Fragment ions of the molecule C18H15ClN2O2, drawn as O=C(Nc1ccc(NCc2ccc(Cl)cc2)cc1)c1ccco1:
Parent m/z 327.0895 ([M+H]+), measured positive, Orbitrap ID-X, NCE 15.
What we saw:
107.0604,3 = C6H7N2+ | 125.0152,41 = C7H6Cl+ | 193.0414,4 | 202.0736,62 = C11H10N2O2+ | 215.0816,5 = C12H11N2O2+ | 216.0575,2 = C13H11ClN+ | 231.0685,4 = C13H12ClN2+ | 327.0890,100 = C18H16ClN2O2+
